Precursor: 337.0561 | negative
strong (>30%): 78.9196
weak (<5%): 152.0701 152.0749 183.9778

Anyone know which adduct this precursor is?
[M-H]-
What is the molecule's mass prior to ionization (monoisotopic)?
338.0630
Chemical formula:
C15H19BrN2O2
Is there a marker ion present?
78.9196 = bromide
Detected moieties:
amide; benzene ring; aryl bromide
Compound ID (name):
N-{[(4-bromo-2-methylphenyl)carbamoyl]methyl}-2,2-dimethylbut-3-enamide
Inferred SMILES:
C=CC(C)(C)C(=O)NCC(=O)Nc1ccc(Br)cc1C
MS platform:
Bruker timsTOF Pro 2
Energy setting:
60 eV
Collision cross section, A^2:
176.4
